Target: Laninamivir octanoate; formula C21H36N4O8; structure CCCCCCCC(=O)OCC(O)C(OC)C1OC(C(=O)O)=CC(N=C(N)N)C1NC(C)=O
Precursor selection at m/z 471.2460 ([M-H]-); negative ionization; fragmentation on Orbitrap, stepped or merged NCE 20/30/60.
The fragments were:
59.0133 ... 7 C2H3O2-;
94.0293 ... 6;
94.0405 ... 7 C4H4N3-;
143.1071 ... 100 C8H15O2-;
150.0550 ... 11;
191.0929 ... 14 C8H15O5-;
235.0835 ... 14 C10H11N4O3-;
309.1187 ... 6;
325.1842 ... 8;
327.1306 ... 21 C13H19N4O6-;
345.1428 ... 7 C13H21N4O7-
